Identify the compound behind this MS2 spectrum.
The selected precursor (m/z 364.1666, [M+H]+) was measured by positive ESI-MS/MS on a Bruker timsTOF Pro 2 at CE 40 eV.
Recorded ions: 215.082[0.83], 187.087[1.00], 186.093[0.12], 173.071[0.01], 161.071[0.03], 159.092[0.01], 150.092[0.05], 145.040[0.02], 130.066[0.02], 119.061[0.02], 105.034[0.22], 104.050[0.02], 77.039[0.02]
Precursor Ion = C21H22N3O3+
Formula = C21H21N3O3
Rdbe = 13
Groups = amide; phenol; benzene ring
Name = 1-(8-hydroxy-1,2,3,4-tetrahydroquinolin-1-yl)-4-(5-phenyl-1,3,4-oxadiazol-2-yl)butan-1-one
Smiles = O=C(CCCc1nnc(-c2ccccc2)o1)N1CCCc2cccc(O)c21
